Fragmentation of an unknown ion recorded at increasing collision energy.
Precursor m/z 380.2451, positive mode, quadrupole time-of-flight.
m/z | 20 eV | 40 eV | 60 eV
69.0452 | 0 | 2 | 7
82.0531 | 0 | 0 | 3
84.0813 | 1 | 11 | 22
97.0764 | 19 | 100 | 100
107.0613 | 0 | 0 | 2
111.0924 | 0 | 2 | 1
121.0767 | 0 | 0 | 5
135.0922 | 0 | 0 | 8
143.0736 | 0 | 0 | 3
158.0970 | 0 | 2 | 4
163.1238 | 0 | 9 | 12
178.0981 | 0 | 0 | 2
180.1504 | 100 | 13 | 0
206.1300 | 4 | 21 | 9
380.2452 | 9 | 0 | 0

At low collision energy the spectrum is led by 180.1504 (C10H18N3+); at high energy, 97.0764 (C5H9N2+) takes over.
Anyone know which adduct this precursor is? [M+H]+. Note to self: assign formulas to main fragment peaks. 206.1300 C11H16N3O+; 180.1504 C10H18N3+; 163.1238 C10H15N2+; 97.0764 C5H9N2+; 84.0813 C5H10N+. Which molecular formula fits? C22H29N5O. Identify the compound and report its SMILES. CCn1ccnc1C1CCCCN1C(=O)NCCc1c[nH]c2cc(C)ccc12.
